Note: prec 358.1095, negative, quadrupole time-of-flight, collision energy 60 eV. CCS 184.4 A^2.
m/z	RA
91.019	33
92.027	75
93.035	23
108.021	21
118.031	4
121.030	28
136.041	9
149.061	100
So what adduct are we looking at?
[M-H]-
Give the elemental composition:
C19H18FNO5
Name:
3-[(3,4-dihydro-2H-1,5-benzodioxepin-6-yl)formamido]-2-(4-fluorophenyl)propanoic acid
In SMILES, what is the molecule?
O=C(NCC(C(=O)O)c1ccc(F)cc1)c1cccc2c1OCCCO2
